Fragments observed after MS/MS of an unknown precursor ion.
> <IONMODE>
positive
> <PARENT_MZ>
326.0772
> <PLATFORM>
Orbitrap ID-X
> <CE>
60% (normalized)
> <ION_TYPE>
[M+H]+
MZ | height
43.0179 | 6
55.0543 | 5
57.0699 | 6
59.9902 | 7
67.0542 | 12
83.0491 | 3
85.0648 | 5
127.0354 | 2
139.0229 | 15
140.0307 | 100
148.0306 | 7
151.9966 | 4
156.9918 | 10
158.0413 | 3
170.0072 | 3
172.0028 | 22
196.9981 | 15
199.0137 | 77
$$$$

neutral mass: 325.0697
precursor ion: C14H14F2N3O2S+
formula: C14H13F2N3O2S
smiles: c1(F)cccc(F)c1-c1nnc(C(=O)NCC2CCCO2)s1
